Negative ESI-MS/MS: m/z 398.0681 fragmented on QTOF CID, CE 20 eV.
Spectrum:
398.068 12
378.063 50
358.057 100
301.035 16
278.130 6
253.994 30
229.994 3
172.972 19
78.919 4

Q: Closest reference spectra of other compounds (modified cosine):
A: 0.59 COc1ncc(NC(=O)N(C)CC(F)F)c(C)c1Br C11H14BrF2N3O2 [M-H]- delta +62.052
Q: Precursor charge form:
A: [M-H]-
Q: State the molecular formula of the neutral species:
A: C17H20BrF2N3O
Q: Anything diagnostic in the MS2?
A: 78.919 = bromide
Q: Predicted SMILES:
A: CCc1n[nH]c(C(=O)N(C)C(CCc2ccccc2)C(F)F)c1Br
